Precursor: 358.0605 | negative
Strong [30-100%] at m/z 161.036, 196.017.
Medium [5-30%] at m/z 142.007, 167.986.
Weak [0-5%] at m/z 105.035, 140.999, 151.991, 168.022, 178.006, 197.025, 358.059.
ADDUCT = [M-H]-
FORMULA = C17H14ClN3O4
FRAGMENTS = 196.017 C9H7ClNO2-; 178.006 C9H5ClNO-; 167.986 C7H3ClNO2-; 161.036 C8H5N2O2-; 151.991 C7H3ClNO-; 142.007 C6H5ClNO-
SMILES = O=C(CCn1[nH]c(=O)c2ccccc2c1=O)Nc1cccc(Cl)c1O
INSTRUMENT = Bruker timsTOF Pro 2
COLLISION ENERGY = 20/40/60 eV combined
CCS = 178.3
